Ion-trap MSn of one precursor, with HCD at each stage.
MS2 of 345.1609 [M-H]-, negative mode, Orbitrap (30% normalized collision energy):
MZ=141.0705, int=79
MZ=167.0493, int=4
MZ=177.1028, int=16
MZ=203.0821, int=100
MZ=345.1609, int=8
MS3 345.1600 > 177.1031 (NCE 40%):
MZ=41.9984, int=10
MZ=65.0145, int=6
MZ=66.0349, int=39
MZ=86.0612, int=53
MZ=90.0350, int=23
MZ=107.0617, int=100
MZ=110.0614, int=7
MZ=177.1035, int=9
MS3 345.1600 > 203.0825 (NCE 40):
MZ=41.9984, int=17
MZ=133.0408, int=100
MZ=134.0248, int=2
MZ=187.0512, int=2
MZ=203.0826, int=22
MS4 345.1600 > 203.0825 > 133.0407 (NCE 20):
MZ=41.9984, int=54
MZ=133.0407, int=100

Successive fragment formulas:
C22H21N2O2- -(C12H8O)-> C10H13N2O-
C22H21N2O2- -(C11H10)-> C11H11N2O2- -(C4H6O)-> C7H5N2O-
Formula	C22H22N2O2
Smiles	c1cccc2c(CC(=O)Nc3cccc(NC(=O)C(C)C)c3)cccc12
Name	2-methyl-N-{3-[(1-naphthylacetyl)amino]phenyl}propanamide
